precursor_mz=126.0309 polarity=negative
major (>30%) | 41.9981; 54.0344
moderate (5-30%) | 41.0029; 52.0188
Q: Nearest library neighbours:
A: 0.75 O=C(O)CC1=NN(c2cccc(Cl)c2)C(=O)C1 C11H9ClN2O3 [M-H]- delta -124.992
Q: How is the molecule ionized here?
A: [M-H]-
Q: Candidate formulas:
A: C4H5N3O2 (0.0 ppm)
Q: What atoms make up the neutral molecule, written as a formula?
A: C4H5N3O2
Q: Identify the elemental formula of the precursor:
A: C4H4N3O2-
Q: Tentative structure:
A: Cn1nncc1C(=O)O
Q: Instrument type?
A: Orbitrap ID-X
Q: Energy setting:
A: 60% (normalized)
